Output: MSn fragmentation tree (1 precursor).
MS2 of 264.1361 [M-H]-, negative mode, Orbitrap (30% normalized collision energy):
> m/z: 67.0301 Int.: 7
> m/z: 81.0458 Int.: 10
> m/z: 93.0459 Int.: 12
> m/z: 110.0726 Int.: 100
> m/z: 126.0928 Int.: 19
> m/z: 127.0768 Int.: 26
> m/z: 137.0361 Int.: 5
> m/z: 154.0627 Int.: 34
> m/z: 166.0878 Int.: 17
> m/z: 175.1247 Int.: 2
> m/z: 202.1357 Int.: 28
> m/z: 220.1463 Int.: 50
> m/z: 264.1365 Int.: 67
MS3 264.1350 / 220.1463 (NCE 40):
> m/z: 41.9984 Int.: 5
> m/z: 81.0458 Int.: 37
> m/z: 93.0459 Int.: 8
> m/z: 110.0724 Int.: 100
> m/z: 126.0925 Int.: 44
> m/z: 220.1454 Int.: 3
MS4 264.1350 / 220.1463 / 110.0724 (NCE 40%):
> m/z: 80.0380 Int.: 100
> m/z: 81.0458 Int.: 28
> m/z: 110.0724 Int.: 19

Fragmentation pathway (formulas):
C13H18N3O3-, minus CO2 gives C12H18N3O-, minus C7H10O gives C5H8N3-
Formula: C13H19N3O3
Smiles: CC1(C)CC(C(=O)NC(Cc2cnc[nH]2)C(=O)O)C1
